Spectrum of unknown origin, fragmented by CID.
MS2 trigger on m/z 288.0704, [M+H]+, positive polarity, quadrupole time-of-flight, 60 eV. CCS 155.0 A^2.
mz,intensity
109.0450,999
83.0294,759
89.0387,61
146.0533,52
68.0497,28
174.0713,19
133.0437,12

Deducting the [M+H]+ adduct from the precursor gives 288.0704 - 1.0073 = 287.0631 Da.
Taking C12H14FNO4S from the 37 candidates at 10 ppm (+1.3 ppm error, RDBE 6).
Observed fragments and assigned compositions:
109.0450 C7H6F+, loss of C5H9NO4S; fluorobenzyl
89.0387 C7H5+, loss of C5H10FNO4S
Matched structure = 1-(4-fluoro-2-methylbenzenesulfonyl)pyrrolidine-3-carboxylic acid, C12H14FNO4S, Cc1cc(F)ccc1S(=O)(=O)N1CCC(C(=O)O)C1
